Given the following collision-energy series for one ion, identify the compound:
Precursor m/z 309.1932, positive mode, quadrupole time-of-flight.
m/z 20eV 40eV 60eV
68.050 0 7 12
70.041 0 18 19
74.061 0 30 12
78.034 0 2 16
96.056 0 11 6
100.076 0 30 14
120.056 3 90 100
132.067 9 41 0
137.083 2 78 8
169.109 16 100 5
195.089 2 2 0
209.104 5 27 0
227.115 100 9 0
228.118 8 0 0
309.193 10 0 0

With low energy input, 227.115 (C9H15N4O3+) is the prominent product ion; with high energy input, 120.056 (C6H6N3+) is.
Question: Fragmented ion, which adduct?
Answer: [M+H]+
Question: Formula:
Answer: C15H24N4O3
Question: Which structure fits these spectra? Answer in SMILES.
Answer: COC1CC(c2ncn[nH]2)N(C(=O)COC2CCCCC2)C1
